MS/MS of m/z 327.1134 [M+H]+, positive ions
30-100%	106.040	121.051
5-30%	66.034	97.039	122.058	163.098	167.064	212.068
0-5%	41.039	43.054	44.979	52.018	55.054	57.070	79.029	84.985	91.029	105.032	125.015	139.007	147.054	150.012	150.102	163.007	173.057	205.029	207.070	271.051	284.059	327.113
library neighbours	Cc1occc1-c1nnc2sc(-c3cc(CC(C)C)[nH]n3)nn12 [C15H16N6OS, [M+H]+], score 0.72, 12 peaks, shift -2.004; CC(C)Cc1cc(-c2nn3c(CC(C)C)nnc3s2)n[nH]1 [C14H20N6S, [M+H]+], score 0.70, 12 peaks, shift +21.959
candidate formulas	C14H14N8S (-0.3 ppm), C14H24Cl2O4 (+2.9 ppm), C11H20F2N4OS2 (+4.5 ppm), C12H21Cl2FN4O (-4.7 ppm); 33 CHNOPSFCl formulas within 5 ppm
formula	C14H14N8S
smiles	CC(C)Cc1cc(-c2nn3c(-c4cnccn4)nnc3s2)n[nH]1
instrument	Orbitrap ID-X
collision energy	NCE 60
